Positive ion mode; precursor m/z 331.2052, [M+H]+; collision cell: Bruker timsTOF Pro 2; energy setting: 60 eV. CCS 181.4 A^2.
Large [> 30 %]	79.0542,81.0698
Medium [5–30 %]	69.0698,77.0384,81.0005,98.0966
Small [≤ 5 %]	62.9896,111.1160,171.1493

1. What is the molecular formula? C16H30N2O3S
2. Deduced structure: C1CCCC(C)C1CNC(=O)NC1CCCC(S(C)(=O)=O)C1
